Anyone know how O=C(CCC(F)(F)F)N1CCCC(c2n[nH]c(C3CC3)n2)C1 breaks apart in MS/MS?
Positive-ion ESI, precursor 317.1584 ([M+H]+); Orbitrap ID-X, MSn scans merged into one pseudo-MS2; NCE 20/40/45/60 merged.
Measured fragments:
abundant, above 30% of base peak | 164.1182 [C9H14N3+],193.1448 [C10H17N4+],317.1582 [C14H20F3N4O+]
less abundant, 5-30% | 68.0494 [C4H6N+],70.0651 [C4H8N+],77.0197 [C3H3F2+],124.0869 [C6H10N3+],125.0209 [C4H4F3O+],136.0869 [C7H10N3+],162.1026 [C9H12N3+],176.1183 [C10H14N3+],191.1291 [C10H15N4+],299.1482 [C14H18F3N4+]
low abundance, below 5% | 84.0807 [C5H10N+],109.0760,110.0712 [C5H8N3+],140.0818
